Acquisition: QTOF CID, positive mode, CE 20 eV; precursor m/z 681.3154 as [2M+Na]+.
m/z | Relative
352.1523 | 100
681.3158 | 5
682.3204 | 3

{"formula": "C19H23NO4"}
